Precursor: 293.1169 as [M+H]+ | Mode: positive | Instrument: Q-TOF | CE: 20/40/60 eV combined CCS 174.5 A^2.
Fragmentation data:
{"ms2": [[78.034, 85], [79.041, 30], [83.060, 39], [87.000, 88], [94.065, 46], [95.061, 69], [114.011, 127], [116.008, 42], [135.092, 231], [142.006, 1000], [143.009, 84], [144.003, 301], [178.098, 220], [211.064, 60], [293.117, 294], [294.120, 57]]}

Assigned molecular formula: C14H17ClN4O. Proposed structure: Cn1cc(C2CCCN2C(=O)c2cc(Cl)cn2C)cn1.
